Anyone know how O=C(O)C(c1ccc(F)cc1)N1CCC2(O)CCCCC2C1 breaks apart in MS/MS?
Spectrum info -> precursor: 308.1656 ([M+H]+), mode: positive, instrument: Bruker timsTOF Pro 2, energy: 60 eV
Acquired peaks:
mz,intensity
153.035,2
138.128,5
136.112,5
125.040,30
109.101,7
108.081,3
97.045,100
95.029,9
81.070,3
77.039,29
67.055,6
